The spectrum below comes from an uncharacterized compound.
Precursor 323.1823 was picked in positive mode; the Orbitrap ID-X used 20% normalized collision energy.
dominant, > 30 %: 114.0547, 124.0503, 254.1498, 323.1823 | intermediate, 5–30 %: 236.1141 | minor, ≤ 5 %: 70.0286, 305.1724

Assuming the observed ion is [M+H]+, M is 323.1823 - 1.0073 = 322.1750 Da.
There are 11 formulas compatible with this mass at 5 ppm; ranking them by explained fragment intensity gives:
C14H22N6O3 -1.0 ppm, 100%
C11H23FN6O4 -4.5 ppm, 68%
C9H23ClN10O +1.7 ppm, 53%
Of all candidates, C14H22N6O3 explains the product ions best (-1.0 ppm, RDBE 7).
So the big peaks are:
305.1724 C14H21N6O2+, loss of water (H2O)
254.1498 C12H20N3O3+, loss of C2H3N3
236.1141 C10H14N5O2+, loss of morpholine (C4H9NO)
124.0503 C5H6N3O+, loss of C9H17N3O2
114.0547 C5H8NO2+, loss of C9H15N5O
Fragment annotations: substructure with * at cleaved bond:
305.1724 *CCN(CC*)C(=O)N1CCN(C(=O)CCn2cncn2)CC1
254.1498 *CCC(=O)N1CCN(C(=O)N2CCOCC2)CC1
236.1141 *C(=O)N1CCN(C(=O)CCn2cncn2)CC1
124.0503 *C(=O)CCn1cncn1
The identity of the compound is O=C(CCn1cncn1)N1CCN(C(=O)N2CCOCC2)CC1, formula C14H22N6O3.
